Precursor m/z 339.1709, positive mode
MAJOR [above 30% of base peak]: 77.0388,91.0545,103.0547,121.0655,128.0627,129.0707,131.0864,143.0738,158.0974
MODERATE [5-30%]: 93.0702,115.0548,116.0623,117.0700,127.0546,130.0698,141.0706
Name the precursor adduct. [M+H]+
Write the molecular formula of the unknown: C20H22N2O3
Hallmark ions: 91.0545 = benzyl/tropylium, 77.0388 = phenyl
Propose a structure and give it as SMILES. CC(NC(=O)N1CCC2(C1)OCc1ccccc12)c1cccc(O)c1
MS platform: Bruker timsTOF Pro 2
CE: 60 eV
CCS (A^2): 186.4
